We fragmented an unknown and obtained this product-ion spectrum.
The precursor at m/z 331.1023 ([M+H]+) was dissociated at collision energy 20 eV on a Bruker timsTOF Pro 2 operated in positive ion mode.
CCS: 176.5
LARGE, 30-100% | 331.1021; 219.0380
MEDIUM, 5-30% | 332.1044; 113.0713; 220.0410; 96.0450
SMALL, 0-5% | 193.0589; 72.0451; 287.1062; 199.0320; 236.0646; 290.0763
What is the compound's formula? C13H13F3N4O3. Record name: 3-[(3-methyl-1,2-oxazol-5-yl)methyl]-1-[6-(2,2,2-trifluoroethoxy)pyridin-3-yl]urea. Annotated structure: Cc1cc(CNC(=O)Nc2ccc(OCC(F)(F)F)nc2)on1.
